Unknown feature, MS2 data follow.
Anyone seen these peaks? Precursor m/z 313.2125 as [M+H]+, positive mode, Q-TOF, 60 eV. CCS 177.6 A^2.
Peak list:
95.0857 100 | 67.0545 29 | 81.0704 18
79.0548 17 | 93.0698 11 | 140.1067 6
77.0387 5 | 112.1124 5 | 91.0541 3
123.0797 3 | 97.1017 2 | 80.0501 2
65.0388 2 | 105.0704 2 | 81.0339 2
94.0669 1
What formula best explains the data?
C16H28N2O4
Give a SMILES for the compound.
COC(=O)C1CCCCCC1NC(=O)NC1CCC(O)CC1
